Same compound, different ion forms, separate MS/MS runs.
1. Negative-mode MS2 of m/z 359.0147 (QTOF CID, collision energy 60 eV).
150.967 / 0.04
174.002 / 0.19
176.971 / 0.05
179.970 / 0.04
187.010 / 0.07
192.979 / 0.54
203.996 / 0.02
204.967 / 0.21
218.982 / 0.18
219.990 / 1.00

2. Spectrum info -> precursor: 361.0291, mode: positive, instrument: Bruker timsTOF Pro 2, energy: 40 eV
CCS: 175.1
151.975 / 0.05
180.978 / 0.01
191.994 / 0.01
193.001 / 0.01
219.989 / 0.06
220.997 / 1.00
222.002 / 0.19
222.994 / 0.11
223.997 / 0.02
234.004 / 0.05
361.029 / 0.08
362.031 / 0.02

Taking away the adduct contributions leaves 360.0220 from 359.0147 as [M-H]-, 360.0218 from 361.0291 as [M+H]+.
Give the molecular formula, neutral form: C14H11F3N2O2S2
Note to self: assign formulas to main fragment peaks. from the [M+H]+ precursor, 234.004 C11H8NOS2+; 219.989 C10H6NOS2+
Write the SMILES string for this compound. Cc1nc2c(cc(OCC(=O)NCC(F)(F)F)c3ccsc32)s1
